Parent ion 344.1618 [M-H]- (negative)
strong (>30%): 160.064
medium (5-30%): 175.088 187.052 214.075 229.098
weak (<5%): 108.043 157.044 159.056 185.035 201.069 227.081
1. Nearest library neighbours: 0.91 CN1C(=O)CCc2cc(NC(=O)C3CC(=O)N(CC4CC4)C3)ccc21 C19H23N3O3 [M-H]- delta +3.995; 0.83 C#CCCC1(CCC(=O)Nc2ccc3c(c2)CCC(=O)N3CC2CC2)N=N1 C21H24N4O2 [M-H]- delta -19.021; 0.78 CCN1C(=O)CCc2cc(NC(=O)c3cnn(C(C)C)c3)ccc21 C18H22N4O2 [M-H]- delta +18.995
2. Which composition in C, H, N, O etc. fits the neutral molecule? C18H23N3O4
3. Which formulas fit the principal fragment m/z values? 229.098 C13H13N2O2-, 214.075 C12H10N2O2-, 187.052 C10H7N2O2-, 175.088 C10H11N2O-, 160.064 C9H8N2O-, 159.056 C9H7N2O-
4. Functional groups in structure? amide; lactam; methoxy; benzene ring
5. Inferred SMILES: COCCN1CC(C(=O)Nc2ccc3c(c2)CCC(=O)N3C)CC1=O
6. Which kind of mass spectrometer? Bruker timsTOF Pro 2
7. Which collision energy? 60 eV
8. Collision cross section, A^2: 193.9
